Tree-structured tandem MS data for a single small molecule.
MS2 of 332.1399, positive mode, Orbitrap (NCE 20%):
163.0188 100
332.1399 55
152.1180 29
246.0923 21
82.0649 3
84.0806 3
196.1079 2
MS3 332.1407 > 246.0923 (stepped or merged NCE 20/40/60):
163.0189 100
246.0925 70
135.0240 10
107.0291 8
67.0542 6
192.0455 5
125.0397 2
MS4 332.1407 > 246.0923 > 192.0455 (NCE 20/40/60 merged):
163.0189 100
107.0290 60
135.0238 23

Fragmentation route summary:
C17H19FN3O3+ -(C3H6N2O)-> C14H13FNO2+ -(C4H6)-> C10H7FNO2+
- The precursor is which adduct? [M+H]+
- What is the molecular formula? C17H18FN3O3
- Top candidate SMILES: O=C(c1cc(F)cc2ccoc12)N1CCC(N2CCNC2=O)CC1
